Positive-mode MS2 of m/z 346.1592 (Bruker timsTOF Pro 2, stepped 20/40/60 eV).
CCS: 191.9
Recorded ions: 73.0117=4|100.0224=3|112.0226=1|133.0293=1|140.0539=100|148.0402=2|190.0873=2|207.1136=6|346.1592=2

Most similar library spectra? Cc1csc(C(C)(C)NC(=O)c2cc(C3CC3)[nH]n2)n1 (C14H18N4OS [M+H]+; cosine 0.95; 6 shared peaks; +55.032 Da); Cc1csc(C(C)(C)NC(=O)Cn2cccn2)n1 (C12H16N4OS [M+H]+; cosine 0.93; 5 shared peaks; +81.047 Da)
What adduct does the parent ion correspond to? [M+H]+
Formula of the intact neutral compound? C18H23N3O2S
SMILES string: CC(C)(NC(=O)c1cccc(C(=O)N(C)CC)c1)c1ncc(C)s1
Assigned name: N1-ethyl-N1-methyl-N3-[2-(5-methyl-1,3-thiazol-2-yl)propan-2-yl]benzene-1,3-dicarboxamide
